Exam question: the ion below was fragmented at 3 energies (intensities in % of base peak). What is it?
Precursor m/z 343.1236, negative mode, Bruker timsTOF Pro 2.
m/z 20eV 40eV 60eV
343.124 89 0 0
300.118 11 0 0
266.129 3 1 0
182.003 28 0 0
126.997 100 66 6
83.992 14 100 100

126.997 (C4H3N2OS-) is most intense at low collision energy but is overtaken by 83.992 (C3H2NS-) at high collision energy.
Fragmented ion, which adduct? [M-H]-. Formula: C17H20N4O2S. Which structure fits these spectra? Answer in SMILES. CCC1Cc2ccccc2CN1C(=O)NCc1nc(C(N)=O)cs1. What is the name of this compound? N-[(4-carbamoyl-1,3-thiazol-2-yl)methyl]-3-ethyl-1,2,3,4-tetrahydroisoquinoline-2-carboxamide.
